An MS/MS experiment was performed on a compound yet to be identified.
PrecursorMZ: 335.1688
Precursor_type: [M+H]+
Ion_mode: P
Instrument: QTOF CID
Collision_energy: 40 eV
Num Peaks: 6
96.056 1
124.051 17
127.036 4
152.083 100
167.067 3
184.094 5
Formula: C17H20F2N4O
Smiles: CCc1cc(NC(=O)N2CCC(c3c(F)cccc3F)C2)n(C)n1
